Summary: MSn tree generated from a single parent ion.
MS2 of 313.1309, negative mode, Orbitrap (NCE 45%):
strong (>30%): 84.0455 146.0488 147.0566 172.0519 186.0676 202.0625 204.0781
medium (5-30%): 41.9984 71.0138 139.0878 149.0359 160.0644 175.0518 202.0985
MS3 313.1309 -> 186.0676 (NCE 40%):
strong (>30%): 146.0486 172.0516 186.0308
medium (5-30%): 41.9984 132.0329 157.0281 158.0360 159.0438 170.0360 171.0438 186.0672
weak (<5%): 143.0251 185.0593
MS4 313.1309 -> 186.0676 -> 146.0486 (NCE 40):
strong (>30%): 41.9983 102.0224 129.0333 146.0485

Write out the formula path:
C16H17N4O3- -(C6H9NO2)-> C10H8N3O- -(C2H2N)-> C8H6N2O-
1. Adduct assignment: [M-H]-
2. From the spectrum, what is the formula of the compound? C16H18N4O3
3. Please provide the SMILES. CCc1nocc1CN(C)C(=O)c1ccc2[nH]c(=O)n(C)c2c1
4. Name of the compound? N-[(3-ethyl-1,2-oxazol-4-yl)methyl]-N,3-dimethyl-2-oxo-2,3-dihydro-1H-1,3-benzodiazole-5-carboxamide
